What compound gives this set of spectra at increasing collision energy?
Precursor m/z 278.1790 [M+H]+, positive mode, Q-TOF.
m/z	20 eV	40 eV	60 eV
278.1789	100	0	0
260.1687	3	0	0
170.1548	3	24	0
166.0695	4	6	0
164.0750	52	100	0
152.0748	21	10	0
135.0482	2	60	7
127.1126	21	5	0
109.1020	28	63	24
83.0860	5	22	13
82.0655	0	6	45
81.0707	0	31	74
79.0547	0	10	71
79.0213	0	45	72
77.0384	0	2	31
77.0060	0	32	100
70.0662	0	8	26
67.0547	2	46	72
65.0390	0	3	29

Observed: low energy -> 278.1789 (C13H28NO3S+) base peak; high energy -> 77.0060 (C2H5OS+) base peak.
- Fragment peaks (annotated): 170.1548 C10H20NO+; 164.0750 C6H14NO2S+; 152.0748 C5H14NO2S+; 135.0482 C5H11O2S+; 127.1126 C8H15O+; 109.1020 C8H13+; 83.0860 C6H11+; 82.0655 C5H8N+
- Which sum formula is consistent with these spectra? C13H27NO3S
- Record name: [1-(ethanesulfonyl)propan-2-yl]({[(2R,3R)-2-(propan-2-yl)oxolan-3-yl]methyl})amine
- SMILES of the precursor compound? CCS(=O)(=O)CC(C)NCC1CCOC1C(C)C
